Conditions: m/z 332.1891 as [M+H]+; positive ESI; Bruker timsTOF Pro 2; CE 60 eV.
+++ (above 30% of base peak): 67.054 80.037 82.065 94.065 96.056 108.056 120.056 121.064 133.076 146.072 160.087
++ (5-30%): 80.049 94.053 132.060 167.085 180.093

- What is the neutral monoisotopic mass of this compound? 331.1808
- formula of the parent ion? C17H23FN5O+
- Major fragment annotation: 160.087 C9H10N3+, 146.072 C8H8N3+, 121.064 C8H9O+, 120.056 C6H6N3+, 108.056 C5H6N3+, 94.065 C6H8N+, 82.065 C5H8N+, 67.054 C5H7+
- What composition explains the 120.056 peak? C6H6N3+
- The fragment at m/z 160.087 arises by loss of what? C8H13FN2O
- Elemental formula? C17H22FN5O
- Rings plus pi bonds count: 9
- Present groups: amide; aniline nitrogen; nitrile; pyrrolidine; pyrimidine
- Write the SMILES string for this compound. CN(CC1CC(F)CN1c1ccncn1)C(=O)C1(C#N)CCCC1
